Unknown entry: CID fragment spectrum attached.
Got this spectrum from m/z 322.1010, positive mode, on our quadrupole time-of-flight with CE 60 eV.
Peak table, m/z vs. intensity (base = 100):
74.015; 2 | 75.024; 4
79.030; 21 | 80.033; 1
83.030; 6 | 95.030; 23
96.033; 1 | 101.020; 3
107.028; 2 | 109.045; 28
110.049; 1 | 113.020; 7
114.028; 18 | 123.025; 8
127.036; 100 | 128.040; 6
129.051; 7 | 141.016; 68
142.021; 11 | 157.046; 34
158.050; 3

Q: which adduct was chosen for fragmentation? [M+H]+
Formula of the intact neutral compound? C15H13F2N3O3
What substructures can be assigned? ester; amide; methoxy; benzene ring; aryl fluoride
Give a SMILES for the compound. n1ccnc(C(=O)N(C)C(C(=O)OC)c2cc(F)ccc2F)c1
